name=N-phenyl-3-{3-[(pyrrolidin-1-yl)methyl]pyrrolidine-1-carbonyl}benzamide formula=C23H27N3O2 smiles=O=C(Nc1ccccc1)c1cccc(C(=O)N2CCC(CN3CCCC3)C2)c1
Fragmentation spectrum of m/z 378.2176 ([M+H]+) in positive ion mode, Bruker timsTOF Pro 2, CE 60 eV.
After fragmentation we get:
76.030(3%)|84.081(18%)|103.018(2%)|104.026(9%)|115.055(3%)|142.066(3%)|153.069(3%)|167.073(3%)|168.081(5%)|170.061(100%)|178.066(3%)|196.076(4%)|224.071(17%)
CCS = 193.7
